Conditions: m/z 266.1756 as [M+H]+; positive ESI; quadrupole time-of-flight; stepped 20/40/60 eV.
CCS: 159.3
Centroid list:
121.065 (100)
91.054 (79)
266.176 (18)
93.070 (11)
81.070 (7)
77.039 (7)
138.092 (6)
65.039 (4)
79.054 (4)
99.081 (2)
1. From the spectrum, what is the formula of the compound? C15H23NO3
2. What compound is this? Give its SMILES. COc1ccccc1CNC1(CCO)CCOCC1
3. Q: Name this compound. 2-(4-{[(2-methoxyphenyl)methyl]amino}oxan-4-yl)ethan-1-ol
